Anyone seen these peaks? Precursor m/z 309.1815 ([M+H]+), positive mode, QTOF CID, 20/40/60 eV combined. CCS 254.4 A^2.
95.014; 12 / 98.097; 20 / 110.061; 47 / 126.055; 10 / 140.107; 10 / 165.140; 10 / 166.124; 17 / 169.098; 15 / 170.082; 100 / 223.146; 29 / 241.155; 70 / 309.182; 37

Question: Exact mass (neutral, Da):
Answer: 308.1736
Question: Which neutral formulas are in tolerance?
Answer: C16H30ClFS (+0.5 ppm), C9H21F5N6 (-1.8 ppm), C16H24N2O4 (+2.0 ppm), C17H25FN2S (+6.4 ppm); 23 CHNOPSFCl formulas within 10 ppm
Question: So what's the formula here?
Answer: C16H24N2O4
Question: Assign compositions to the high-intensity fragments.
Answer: 241.155 C12H21N2O3+, 170.082 C8H12NO3+, 110.061 C6H8NO+
Question: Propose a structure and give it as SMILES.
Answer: COC(=O)C1CC1C(=O)N1CCN(C(=O)C2CC2)CC1(C)C
